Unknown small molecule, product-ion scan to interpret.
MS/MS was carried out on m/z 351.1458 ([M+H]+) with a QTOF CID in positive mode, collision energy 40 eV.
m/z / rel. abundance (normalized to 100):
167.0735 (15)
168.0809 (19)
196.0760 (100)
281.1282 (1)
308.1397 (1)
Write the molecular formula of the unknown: C19H18N4O3
Report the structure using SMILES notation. Cc1c(C(=O)N2CCOC(c3ncon3)C2)cccc1-c1ccccn1
